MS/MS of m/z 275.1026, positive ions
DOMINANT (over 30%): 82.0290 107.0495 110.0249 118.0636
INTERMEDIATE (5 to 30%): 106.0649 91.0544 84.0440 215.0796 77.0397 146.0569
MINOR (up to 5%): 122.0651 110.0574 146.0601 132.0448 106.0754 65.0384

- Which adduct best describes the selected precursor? [M+H]+
- Formula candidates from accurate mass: C14H14N2O4 (-0.1 ppm), C14H17ClF2O (+6.3 ppm), C8H19ClN2O6 (+7.9 ppm); 32 CHNOPSFCl formulas within 10 ppm
- Identify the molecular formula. C14H14N2O4
- Annotated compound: 3-[4-(3-methyl-1,2-oxazole-5-amido)phenyl]propanoic acid
- 2D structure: Cc1cc(C(=O)Nc2ccc(CCC(=O)O)cc2)on1
- MS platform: Bruker timsTOF Pro 2
- Energy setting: 40 eV
- CCS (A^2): 165.7
